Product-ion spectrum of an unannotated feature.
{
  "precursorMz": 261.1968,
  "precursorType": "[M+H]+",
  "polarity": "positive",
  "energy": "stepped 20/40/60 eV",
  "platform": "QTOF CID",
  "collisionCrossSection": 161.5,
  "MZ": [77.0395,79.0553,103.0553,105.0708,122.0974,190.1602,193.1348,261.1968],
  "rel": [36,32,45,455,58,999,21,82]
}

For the [M+H]+ case the neutral comes to 261.1968 - 1.0073 = 260.1895 Da.
10 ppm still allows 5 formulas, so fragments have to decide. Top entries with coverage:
C16H24N2O +2.5 ppm, 100%
C14H29O2P -3.8 ppm, 0%
C9H21FN8 +8.5 ppm, 67%
Selected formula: C16H24N2O (error +2.5 ppm, RDBE 6).
Reading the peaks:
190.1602 C13H20N+, loss of C3H5NO
122.0974 C8H12N+, loss of C8H13NO
105.0708 C8H9+, loss of C8H16N2O
103.0553 C8H7+, loss of C8H18N2O
77.0395 C6H5+, loss of C10H20N2O; phenyl
Fragment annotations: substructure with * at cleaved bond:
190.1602 *N(CCc1ccccc1)C1CCCC1
122.0974 *N(*)CCc1ccccc1
105.0708 *CCc1ccccc1
103.0553 *CCc1ccccc1
Output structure C1CCCC1N(CCc1ccccc1)C(=O)C(C)N, formula C16H24N2O.
